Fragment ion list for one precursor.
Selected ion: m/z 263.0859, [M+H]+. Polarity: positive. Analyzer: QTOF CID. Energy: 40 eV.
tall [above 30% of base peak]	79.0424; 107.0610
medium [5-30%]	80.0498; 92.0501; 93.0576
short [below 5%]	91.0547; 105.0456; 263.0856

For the [M+H]+ case the neutral comes to 263.0859 - 1.0073 = 262.0786 Da.
Of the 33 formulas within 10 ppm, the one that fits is C13H14N2O2S (+3.9 ppm, RDBE 8).
Consistent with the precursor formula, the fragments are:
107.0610 C6H7N2+, loss of C7H8O2S
93.0576 C6H7N+, loss of C7H8NO2S
92.0501 C6H6N+, loss of C7H9NO2S
80.0498 C5H6N+, loss of C8H9NO2S
79.0424 C5H5N+, loss of C8H10NO2S
Q: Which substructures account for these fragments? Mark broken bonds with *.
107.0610 *NCc1cccnc1
93.0576 *Cc1cccnc1
92.0501 *Cc1cccnc1
80.0498 *c1cccnc1
We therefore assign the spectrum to Cc1ccccc1S(=O)(=O)NCc1cccnc1, a compound of formula C13H14N2O2S.
